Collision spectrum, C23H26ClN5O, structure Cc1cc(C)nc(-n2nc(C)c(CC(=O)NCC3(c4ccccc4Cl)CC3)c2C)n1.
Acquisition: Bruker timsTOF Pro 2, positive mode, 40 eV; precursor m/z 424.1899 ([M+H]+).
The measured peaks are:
# big peaks (30-100%)
215.1298 424.1905 260.1512
# mid-size peaks (5-30%)
243.1249 130.0785 165.0475 129.0706 137.0162 175.1112
# small peaks (0-5%)
174.1046 125.0159 187.1235
Collision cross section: 207.1
